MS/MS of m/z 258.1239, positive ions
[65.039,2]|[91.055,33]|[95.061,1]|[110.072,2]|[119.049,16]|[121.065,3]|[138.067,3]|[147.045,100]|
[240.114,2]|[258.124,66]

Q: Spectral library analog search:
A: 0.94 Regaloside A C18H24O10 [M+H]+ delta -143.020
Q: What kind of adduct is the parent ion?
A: [M+H]+
Q: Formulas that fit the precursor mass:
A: C6H17ClFN7O (-0.4 ppm), C14H15N3O2 (+0.8 ppm), C13H20ClNO2 (-6.4 ppm), C8H17F2N3O4 (-8.1 ppm); 17 CHNOPSFCl formulas within 10 ppm
Q: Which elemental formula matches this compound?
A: C14H15N3O2
Q: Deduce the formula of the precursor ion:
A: C14H16N3O2+
Q: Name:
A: N-(3,5-dimethyl-1H-pyrazol-4-yl)-2,3-dihydro-1-benzofuran-5-carboxamide
Q: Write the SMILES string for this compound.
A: Cc1n[nH]c(C)c1NC(=O)c1ccc2c(c1)CCO2
Q: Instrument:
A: Bruker timsTOF Pro 2
Q: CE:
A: 20/40/60 eV combined
Q: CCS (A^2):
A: 169.5
